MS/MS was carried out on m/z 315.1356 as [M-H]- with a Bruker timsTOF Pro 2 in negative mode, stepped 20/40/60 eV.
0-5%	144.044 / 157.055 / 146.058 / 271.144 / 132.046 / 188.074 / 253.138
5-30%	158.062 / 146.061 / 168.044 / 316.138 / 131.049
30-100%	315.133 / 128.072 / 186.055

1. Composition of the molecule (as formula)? C17H20N2O4
2. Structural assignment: O=C(O)C1CCCCN1C(=O)CN1C(=O)CCc2ccccc21
